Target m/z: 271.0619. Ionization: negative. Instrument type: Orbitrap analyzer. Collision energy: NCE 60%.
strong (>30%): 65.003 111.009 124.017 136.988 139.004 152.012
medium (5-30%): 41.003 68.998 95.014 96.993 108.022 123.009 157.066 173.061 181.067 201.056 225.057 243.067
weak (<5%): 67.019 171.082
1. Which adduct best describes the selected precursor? [M-H]-
2. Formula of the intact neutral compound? C15H12O5
3. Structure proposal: O=C1CC(c2ccccc2)Oc2cc(O)c(O)c(O)c21
4. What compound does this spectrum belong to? (2S)-dihydrobaicalein
5. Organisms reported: Scutellaria scandens, Scutellaria galericulata
